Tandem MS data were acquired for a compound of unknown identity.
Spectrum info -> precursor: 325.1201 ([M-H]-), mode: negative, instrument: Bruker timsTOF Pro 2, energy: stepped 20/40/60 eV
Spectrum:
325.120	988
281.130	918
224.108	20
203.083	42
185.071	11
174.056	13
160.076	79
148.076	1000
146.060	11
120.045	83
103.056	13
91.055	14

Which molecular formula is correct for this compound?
C18H18N2O4
Anyone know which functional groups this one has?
carboxylic acid; amide; benzene ring
Give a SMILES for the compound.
CNC(=O)c1cccc(CCNC(=O)c2ccc(C(=O)O)cc2)c1
What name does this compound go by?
4-({2-[3-(methylcarbamoyl)phenyl]ethyl}carbamoyl)benzoic acid
